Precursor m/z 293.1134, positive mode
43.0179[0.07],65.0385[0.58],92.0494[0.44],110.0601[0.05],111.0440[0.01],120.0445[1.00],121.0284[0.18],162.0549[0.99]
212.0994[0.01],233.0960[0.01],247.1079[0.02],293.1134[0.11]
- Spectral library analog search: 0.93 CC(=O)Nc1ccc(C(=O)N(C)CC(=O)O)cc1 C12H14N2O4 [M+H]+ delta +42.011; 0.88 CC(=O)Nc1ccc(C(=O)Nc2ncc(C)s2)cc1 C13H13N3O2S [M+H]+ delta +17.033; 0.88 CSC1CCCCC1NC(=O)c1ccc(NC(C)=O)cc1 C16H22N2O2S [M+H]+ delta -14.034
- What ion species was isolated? [M+H]+
- What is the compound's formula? C14H16N2O5
- Assign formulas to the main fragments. 162.0549 C9H8NO2+, 120.0445 C7H6NO+, 92.0494 C6H6N+, 43.0179 C2H3O+
- Determine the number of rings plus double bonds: 8
- What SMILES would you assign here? O=C(O)C1CN(C(=O)c2ccc(NC(C)=O)cc2)CCO1
- Instrument: Orbitrap ID-X, MSn scans merged into one pseudo-MS2
- Energy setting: stepped or merged NCE 15/20/40/60
